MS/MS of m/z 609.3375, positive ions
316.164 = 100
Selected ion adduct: [2M+Na]+. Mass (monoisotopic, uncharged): 293.1739. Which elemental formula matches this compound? C15H23N3O3. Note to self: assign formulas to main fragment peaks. 316.164 C15H23N3NaO3+. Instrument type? Bruker timsTOF Pro 2. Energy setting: stepped 20/40/60 eV. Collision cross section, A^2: 235.1.
